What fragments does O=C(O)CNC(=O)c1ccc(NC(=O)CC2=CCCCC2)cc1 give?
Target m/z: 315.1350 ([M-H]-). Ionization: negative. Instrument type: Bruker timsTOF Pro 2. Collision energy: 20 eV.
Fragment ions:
tall [> 30 %]: 271.145 315.136
medium [5–30 %]: 149.072 212.109 214.124
short [≤ 5 %]: 244.135 269.130
